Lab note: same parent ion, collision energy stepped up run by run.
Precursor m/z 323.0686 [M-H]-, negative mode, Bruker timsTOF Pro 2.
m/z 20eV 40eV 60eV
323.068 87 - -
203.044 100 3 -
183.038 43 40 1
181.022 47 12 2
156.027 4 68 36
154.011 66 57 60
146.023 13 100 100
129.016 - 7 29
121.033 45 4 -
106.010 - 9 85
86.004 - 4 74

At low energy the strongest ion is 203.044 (C8H6F3N2O-), but at high energy 146.023 (C6H3F3N-) outgrows it.
Annotate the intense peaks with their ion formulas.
203.044 C8H6F3N2O-, 181.022 C8H3F2N2O-, 156.027 C7H4F2NO-, 154.011 C7H2F2NO-, 146.023 C6H3F3N-, 121.033 C4H9O2S-, 106.010 C6HFN-
What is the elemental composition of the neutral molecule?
C12H15F3N2O3S
Proposed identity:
2-(butane-1-sulfonamido)-N-(2,3,4-trifluorophenyl)acetamide
SMILES:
CCCCS(=O)(=O)NCC(=O)Nc1ccc(F)c(F)c1F
